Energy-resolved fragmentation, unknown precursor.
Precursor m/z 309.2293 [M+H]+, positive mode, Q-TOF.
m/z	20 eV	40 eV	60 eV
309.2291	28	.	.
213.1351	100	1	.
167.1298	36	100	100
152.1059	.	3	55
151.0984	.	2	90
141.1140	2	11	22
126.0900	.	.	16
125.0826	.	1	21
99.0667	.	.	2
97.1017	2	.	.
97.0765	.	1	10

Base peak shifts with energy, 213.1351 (C9H17N4O2+) first, then 167.1298 (C8H15N4+) at the top of the ramp.
Which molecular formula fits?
C16H28N4O2
Name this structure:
2-(cycloheptyloxy)-N-[1-methyl-3-(propan-2-yl)-1H-1,2,4-triazol-5-yl]propanamide
Give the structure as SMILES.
CC(OC1CCCCCC1)C(=O)Nc1nc(C(C)C)nn1C
